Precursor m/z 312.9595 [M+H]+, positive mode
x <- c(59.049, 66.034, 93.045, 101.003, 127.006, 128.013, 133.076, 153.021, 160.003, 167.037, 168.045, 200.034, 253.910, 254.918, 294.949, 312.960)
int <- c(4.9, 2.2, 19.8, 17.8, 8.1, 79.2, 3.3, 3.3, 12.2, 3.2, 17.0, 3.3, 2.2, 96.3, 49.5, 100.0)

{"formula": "C8H10ClIN2O", "precursor_ion": "C8H11ClIN2O+", "groups": "alcohol; pyridine; aryl chloride", "smiles": "CC(CO)Nc1cc(I)c(Cl)cn1", "instrument": "Orbitrap ID-X, MSn scans merged into one pseudo-MS2", "collision_energy": "stepped or merged NCE 20/30/40/45/60"}
